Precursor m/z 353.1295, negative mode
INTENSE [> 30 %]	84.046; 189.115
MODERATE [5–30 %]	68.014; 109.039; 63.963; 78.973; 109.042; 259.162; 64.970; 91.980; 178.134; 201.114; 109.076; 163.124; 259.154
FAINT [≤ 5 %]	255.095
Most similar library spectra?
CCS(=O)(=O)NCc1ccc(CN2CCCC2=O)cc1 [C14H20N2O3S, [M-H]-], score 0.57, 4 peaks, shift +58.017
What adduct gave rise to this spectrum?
[M-H]-
Neutral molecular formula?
C15H22N4O4S
Give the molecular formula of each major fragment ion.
84.046 C4H6NO-; 68.014 C3H2NO-; 63.963 O2S-
Structure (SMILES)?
Cc1nn(C)c(C)c1C1OCCC1CNS(=O)(=O)Cc1ccon1
Instrument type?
Bruker timsTOF Pro 2
CE:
40 eV
Collision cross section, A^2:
182.7
